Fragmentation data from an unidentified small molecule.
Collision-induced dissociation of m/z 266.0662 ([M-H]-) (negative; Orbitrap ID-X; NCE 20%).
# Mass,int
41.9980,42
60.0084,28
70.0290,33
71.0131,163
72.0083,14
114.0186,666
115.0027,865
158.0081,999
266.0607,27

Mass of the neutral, [M-H]- basis: 266.0662 + 1.0073 = 267.0735 Da
For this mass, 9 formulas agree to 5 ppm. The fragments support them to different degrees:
C7H14ClN5O4 +0.2 ppm, 100%
C10H15F2NO3S -2.2 ppm, 100%
C12H13NO6 -3.0 ppm, 100%
Equal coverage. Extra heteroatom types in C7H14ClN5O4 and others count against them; C12H13NO6 stands (-3.0 ppm, RDBE 7).
Fragment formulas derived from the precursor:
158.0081 C5H4NO5-, loss of C7H8O
115.0027 C4H3O4-, loss of C8H9NO2
114.0186 C4H4NO3-, loss of C8H8O3
71.0131 C3H3O2-, loss of C9H9NO4
70.0290 C3H4NO-, loss of C9H8O5
41.9980 CNO-, loss of C11H12O5; cyanate
Assign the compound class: Organic acids and derivatives > Carboxylic acids and derivatives > Amino acids, peptides, and analogues
The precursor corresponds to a C12H13NO6 species with structure O=C(O)CC(NC(=O)OCc1ccccc1)C(=O)O.
